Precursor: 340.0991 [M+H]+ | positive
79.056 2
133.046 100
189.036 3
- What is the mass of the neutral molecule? 339.0907
- Proposed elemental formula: C19H14FNO4
- Elemental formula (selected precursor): C19H15FNO4+
- Total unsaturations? 13
- Structure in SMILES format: N(C(=O)c1ccc(-c2ccc(F)cc2)o1)C(C(=O)O)c1ccccc1
- Which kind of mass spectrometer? Bruker timsTOF Pro 2
- CE: 60 eV
- CCS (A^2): 179.8
